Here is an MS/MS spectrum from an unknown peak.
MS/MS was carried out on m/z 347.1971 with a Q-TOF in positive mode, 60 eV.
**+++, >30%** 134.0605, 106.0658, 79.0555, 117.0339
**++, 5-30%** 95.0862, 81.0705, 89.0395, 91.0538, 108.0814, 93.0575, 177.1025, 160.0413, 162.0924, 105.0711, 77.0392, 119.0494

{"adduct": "[M+H]+", "formula": "C19H26N2O4", "smiles": "CCNC(=O)c1ccc(NC(=O)CC2(C(=O)O)CCCCC2)c(C)c1", "name": "1-({[4-(ethylcarbamoyl)-2-methylphenyl]carbamoyl}methyl)cyclohexane-1-carboxylic acid"}
